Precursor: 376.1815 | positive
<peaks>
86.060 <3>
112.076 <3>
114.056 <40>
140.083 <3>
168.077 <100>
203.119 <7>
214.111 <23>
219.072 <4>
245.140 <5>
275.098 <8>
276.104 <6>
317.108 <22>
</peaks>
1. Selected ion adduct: [M+H]+
2. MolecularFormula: C18H25N5O2S
3. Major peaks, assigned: 317.108 C15H17N4O2S+; 275.098 C13H15N4OS+; 245.140 C13H17N4O+; 219.072 C10H11N4S+; 214.111 C8H16N5S+; 86.060 C4H8NO+
4. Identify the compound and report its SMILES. CCCNC(=O)CSc1nnc(N2CCOCC2)n1-c1ccccc1C
5. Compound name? 2-{[4-(2-methylphenyl)-5-(morpholin-4-yl)-4H-1,2,4-triazol-3-yl]sulfanyl}-N-propylacetamide
6. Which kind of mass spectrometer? Bruker timsTOF Pro 2
7. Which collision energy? 40 eV
